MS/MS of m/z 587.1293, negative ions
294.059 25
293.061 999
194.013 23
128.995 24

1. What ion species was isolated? [2M-H]-
2. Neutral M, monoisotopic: 294.0684
3. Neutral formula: C13H12ClFN4O
4. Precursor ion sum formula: C26H23Cl2F2N8O2-
5. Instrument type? Bruker timsTOF Pro 2
6. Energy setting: 20/40/60 eV combined
7. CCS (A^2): 232.9
